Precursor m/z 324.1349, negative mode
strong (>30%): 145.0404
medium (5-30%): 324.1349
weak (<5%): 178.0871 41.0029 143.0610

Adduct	[M-H]-
Formula	C18H19N3O3
Rdbe	11
Smiles	CCOc1ccc(NC(=O)CC2Nc3ccccc3NC2=O)cc1
Instrument	Orbitrap ID-X
Collision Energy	15% (normalized)
